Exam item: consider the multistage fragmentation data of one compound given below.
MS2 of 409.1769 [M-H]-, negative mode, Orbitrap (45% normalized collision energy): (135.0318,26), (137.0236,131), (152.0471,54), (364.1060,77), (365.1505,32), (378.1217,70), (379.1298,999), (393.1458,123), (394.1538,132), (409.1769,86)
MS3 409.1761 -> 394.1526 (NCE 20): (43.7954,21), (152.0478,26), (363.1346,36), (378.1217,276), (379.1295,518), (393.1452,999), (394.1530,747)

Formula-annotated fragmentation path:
C23H25N2O5- -(CH3)-> C22H22N2O5-
Q: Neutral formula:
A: C23H26N2O5
Q: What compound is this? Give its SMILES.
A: COc1cc(C(=O)Nc2ccc3c(c2)N(C(=O)C2CC2)CCC3)cc(OC)c1OC
